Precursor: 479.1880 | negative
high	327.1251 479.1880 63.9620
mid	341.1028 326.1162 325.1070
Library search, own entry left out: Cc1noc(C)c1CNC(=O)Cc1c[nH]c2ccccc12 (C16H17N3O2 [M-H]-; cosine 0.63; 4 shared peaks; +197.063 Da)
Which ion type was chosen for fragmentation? [M-H]-
Possible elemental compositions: C24H25F5N4O (+0.9 ppm), C24H28N6O3S (+1.9 ppm), C22H31F3O8 (-3.8 ppm), C17H31F3N2O10 (+4.6 ppm); 141 CHNOPSFCl formulas within 5 ppm
Which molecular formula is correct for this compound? C24H28N6O3S
Top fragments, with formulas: 327.1251 C20H15N4O-, 63.9620 O2S-
Tentative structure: Cc1cc2cc(Oc3ccnc(Nc4cccc(CS(=O)(=O)NCCN(C)C)c4)n3)ccc2[nH]1
Proper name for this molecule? Sulfatinib
Instrument: Orbitrap ID-X
Collision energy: NCE 20
